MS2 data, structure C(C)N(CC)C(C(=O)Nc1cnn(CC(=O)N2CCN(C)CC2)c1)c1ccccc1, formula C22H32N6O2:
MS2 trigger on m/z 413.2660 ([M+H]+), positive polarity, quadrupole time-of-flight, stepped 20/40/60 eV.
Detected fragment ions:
> 74.097=7
> 91.055=5
> 97.076=3
> 98.084=4
> 99.092=7
> 101.108=23
> 130.065=9
> 134.097=9
> 157.077=14
> 162.128=76
> 167.061=4
> 169.077=4
> 183.080=5
> 184.088=20
> 198.067=5
> 212.082=59
> 240.079=3
> 312.183=6
> 340.177=25
> 413.267=100
